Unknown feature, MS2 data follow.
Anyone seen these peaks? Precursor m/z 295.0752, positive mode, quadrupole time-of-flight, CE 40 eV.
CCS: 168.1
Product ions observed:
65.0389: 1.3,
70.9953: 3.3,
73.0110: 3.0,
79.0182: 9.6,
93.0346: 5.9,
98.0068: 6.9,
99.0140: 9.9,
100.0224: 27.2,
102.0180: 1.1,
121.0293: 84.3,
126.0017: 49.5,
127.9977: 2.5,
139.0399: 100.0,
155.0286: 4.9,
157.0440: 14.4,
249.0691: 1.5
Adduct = [M+H]+
Neutral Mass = 294.0674
Precursor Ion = C13H15N2O4S+
Fragments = 157.0440 C6H9N2OS+, 139.0399 C7H7O3+, 126.0017 C5H4NOS+, 121.0293 C7H5O2+, 100.0224 C4H6NS+
Formula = C13H14N2O4S
Rdbe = 8
Groups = carboxylic acid, amide, furan, thiazole
Smiles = Cc1ncsc1C(=O)N(C)Cc1cc(C(=O)O)c(C)o1
